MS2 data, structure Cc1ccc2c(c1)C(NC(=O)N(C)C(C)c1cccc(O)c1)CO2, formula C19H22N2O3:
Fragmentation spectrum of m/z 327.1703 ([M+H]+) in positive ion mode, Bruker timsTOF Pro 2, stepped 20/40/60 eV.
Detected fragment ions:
121.0658 | 1000
195.1136 | 732
75.0556 | 482
105.0708 | 478
133.0656 | 394
77.0391 | 220
103.0550 | 205
91.0551 | 134
93.0708 | 121
79.0544 | 58
